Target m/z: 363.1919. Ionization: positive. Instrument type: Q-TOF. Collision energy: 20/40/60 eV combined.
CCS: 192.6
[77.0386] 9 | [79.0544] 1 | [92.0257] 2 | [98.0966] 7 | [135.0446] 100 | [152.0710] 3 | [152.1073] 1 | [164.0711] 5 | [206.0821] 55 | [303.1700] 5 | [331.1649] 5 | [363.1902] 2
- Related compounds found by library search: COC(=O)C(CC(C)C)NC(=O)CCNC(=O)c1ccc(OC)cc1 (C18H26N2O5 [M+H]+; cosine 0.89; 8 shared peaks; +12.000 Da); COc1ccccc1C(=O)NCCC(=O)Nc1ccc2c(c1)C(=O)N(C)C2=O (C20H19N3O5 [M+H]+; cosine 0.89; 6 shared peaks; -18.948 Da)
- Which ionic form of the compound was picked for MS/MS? [M+H]+
- Possible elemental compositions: C11H28ClFN6O4 (+0.5 ppm), C12H26N8O3S (-0.6 ppm), C19H26N2O5 (+1.2 ppm), C18H29F2O3P (+6.6 ppm); 58 CHNOPSFCl formulas within 10 ppm
- Formula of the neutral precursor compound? C19H26N2O5
- Candidate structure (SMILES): COC(=O)C1(NC(=O)CCNC(=O)c2ccccc2OC)CCCCC1
